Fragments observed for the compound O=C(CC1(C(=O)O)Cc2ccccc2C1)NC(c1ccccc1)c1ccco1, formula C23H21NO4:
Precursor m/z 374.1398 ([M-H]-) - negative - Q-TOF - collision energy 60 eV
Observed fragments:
x=94.029 y=10 = C5H4NO-
x=115.055 y=37 = C9H7-
x=127.054 y=7 = C10H7-
x=129.071 y=9 = C10H9-
x=142.066 y=9 = C10H8N-
x=154.066 y=28 = C11H8N-
x=156.058 y=22 = C11H8O-
x=157.053 y=22 = C10H7NO-
x=157.066 y=21 = C11H9O-
x=170.062 y=100 = C11H8NO-
x=172.077 y=20 = C11H10NO-
x=200.073 y=13 = C12H10NO2-
Collision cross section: 194.1
